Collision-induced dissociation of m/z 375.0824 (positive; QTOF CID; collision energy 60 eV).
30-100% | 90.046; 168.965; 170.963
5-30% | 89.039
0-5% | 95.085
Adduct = [M+H]+
Formula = C17H19BrN4O
Smiles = O=C(Nc1ncn(Cc2cccc(Br)c2)n1)C1CC12CCCC2
